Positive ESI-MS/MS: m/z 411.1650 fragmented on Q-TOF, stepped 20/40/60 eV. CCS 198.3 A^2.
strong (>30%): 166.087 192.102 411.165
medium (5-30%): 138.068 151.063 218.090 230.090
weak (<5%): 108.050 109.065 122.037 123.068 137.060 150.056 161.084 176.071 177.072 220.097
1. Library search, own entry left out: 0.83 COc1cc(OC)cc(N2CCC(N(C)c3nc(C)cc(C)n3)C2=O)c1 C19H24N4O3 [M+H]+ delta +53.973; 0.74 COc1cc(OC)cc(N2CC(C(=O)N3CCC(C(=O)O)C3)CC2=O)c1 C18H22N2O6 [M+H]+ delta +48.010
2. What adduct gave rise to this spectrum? [M+H]+
3. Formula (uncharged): C19H21F3N4O3
4. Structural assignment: COc1cc(OC)cc(N2CCC(N(C)c3nc(C)cc(C(F)(F)F)n3)C2=O)c1
